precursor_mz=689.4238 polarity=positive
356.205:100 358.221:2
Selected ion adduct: [2M+Na]+
Candidate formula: C17H27N5O2
Which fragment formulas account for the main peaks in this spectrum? 356.205 C17H27N5NaO2+
Which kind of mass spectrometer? Bruker timsTOF Pro 2
Which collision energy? 20/40/60 eV combined
Collision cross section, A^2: 266.4
